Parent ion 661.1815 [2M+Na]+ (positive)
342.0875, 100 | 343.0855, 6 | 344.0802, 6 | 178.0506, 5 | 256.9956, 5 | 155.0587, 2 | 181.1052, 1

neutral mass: 319.0966
formula: C13H16F3N3OS
name: 1-(piperidin-1-yl)-2-{[6-(trifluoromethyl)pyridazin-3-yl]sulfanyl}propan-1-one
smiles: CC(Sc1ccc(C(F)(F)F)nn1)C(=O)N1CCCCC1
instrument: Bruker timsTOF Pro 2
collision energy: 60 eV
ccs: 230.6
